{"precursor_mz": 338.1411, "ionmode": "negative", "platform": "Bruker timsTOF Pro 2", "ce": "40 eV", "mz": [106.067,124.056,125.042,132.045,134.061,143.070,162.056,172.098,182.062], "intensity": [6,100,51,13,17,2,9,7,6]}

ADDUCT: [M-H]-
FORMULA: C17H22FNO5
SMILES: Cc1ccc(F)c(OCC(=O)NCC(C(=O)O)C2CCOCC2)c1
NAME: 3-[2-(2-fluoro-5-methylphenoxy)acetamido]-2-(oxan-4-yl)propanoic acid
